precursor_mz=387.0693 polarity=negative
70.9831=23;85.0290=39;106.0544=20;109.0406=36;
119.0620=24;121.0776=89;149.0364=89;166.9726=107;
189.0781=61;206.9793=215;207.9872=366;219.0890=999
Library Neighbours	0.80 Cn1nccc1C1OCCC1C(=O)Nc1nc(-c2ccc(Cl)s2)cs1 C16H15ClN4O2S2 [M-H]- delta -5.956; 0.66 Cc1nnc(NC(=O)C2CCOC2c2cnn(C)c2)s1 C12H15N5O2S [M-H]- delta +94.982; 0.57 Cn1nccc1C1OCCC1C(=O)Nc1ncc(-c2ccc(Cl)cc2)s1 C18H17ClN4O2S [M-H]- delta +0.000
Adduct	[M-H]-
Formula	C18H17ClN4O2S
Fragments	206.9793 C9H4ClN2S-; 149.0364 C7H5N2O2-; 121.0776 C7H9N2-; 109.0406 C5H5N2O-; 85.0290 C4H5O2-
Rdbe	12
Smiles	Cn1nccc1C1OCCC1C(=O)Nc1nc(-c2ccc(Cl)cc2)cs1
Instrument	Bruker timsTOF Pro 2
Collision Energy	60 eV
Ccs	195.2
